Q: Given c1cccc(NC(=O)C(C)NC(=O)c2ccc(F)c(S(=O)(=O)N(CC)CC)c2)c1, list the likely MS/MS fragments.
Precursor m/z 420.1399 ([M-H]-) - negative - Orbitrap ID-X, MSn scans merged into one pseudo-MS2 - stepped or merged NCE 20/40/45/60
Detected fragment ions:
<5%: 161.0715 [C9H9N2O-] 109.0097. 5-30%: 192.0468 [C10H7FNO2-] 191.0388 148.0204 147.0490 146.0413 [C9H5FN-] 136.0434 [C4H10NO2S-] 126.0351 122.0175 [C7H3FO-] 120.0257 [C7H3FN-] 100.0194 [C7H2N-]. >30%: 420.1402 [C20H23FN3O4S-] 327.0820 [C14H16FN2O4S-] 189.0669 [C10H9N2O2-] 94.0225 [C6H3F-] 92.0505 [C6H6N-] 64.9702 [HO2S-] 63.9624 [O2S-] 41.9983 [CNO-].
